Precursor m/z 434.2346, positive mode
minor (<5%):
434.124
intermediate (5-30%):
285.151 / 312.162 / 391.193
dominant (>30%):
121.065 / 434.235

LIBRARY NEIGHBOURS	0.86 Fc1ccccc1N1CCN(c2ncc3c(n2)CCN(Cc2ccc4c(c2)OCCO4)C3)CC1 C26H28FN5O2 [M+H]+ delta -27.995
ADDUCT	[M+H]+
FORMULA	C25H28FN5O
FRAGMENTS	391.193 C23H24FN4O+, 312.162 C17H19FN5+, 285.151 C16H18FN4+, 121.065 C8H9O+
NAME	1-(2-FLUOROPHENYL)-4-{6-[(2-METHOXYPHENYL)METHYL]-5H,6H,7H,8H-PYRIDO[4,3-D]PYRIMIDIN-2-YL}PIPERAZINE
SMILES	COc1ccccc1CN1CCc2nc(N3CCN(c4ccccc4F)CC3)ncc2C1
INSTRUMENT	Orbitrap ID-X
COLLISION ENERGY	NCE 20
